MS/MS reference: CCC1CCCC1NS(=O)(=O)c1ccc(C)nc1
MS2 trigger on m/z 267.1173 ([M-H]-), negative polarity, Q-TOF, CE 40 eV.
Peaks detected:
Major, over 30%:
171.0241 [C6H7N2O2S-]	107.0626	92.0513 [C6H6N-]	156.0111 [C6H6NO2S-]	63.9629 [O2S-]
Moderate, 5 to 30%:
267.1152 [C13H19N2O2S-]	139.0100 [C6H5NOS-]	108.0451	108.0492 [C3H10NOS-]
Minor, up to 5%:
77.9653 [NO2S-]
